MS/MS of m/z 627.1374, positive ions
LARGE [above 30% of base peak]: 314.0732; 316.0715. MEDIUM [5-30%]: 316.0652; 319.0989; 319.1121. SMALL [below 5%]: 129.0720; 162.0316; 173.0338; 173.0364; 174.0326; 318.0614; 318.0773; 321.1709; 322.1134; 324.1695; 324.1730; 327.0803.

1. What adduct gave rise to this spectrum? [2M+H]+
2. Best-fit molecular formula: C13H16ClN3O2S
3. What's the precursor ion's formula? C26H33Cl2N6O4S2+
4. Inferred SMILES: CCC(NS(=O)(=O)c1cnn(C)c1)c1cccc(Cl)c1
5. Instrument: Bruker timsTOF Pro 2
6. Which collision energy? 20 eV
